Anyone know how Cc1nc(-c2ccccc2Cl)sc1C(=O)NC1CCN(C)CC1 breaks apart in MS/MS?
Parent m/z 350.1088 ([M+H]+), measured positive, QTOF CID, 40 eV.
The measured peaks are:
strong (>30%): 235.9937 207.9986
medium (5-30%): 98.0968 70.9949 70.0654
weak (<5%): 166.9722 96.0812
Ion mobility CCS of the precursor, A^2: 188.4
